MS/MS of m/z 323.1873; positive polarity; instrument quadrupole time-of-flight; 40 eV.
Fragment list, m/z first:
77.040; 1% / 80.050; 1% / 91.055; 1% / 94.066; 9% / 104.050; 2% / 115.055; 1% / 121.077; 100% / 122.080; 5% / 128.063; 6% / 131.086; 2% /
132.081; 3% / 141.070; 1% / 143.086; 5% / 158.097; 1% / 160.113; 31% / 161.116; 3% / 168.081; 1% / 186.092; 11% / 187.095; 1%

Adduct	[M+H]+
Formula	C19H22N4O
Smiles	C1Cc2cn[nH]c2C(NC(=O)N2CCC=C(c3ccccc3)C2)C1
